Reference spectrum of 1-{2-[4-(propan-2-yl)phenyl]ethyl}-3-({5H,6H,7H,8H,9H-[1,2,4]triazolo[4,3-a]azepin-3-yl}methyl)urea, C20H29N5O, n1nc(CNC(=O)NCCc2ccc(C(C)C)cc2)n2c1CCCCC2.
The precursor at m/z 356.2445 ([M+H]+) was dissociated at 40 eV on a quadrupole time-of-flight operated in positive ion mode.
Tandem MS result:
TALL (> 30 %) at m/z 150.103 [C8H12N3+], 193.109 [C9H13N4O+].
MEDIUM (5–30 %) at m/z 138.103 [C7H12N3+], 167.130 [C8H15N4+].
SHORT (≤ 5 %) at m/z 96.056 [C4H6N3+].
